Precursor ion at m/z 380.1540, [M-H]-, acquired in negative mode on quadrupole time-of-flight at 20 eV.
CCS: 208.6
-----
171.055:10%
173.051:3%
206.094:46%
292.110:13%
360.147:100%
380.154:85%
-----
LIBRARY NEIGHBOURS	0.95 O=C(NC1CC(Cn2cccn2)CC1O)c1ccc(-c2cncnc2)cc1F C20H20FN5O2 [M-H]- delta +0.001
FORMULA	C20H20FN5O2
NEUTRAL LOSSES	FH (hydrogen fluoride) to 360.147
SMILES	O=C(NC1CC(Cn2ccnc2)CC1O)c1ccc(-c2cncnc2)cc1F
